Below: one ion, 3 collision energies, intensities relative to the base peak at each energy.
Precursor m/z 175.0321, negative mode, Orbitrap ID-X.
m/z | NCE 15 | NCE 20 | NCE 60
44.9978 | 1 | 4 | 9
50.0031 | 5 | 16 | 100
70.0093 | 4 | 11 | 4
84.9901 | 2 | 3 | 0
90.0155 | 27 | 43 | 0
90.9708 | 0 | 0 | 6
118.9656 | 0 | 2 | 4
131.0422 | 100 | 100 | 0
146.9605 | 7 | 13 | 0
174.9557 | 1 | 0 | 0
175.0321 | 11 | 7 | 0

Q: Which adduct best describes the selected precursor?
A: [M-H]-
Q: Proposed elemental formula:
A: C6H6F2N2O2
Q: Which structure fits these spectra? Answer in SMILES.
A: Cc1cc(C(=O)O)n(C(F)F)n1
Q: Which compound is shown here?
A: 1-(difluoromethyl)-3-methyl-1H-pyrazole-5-carboxylic acid
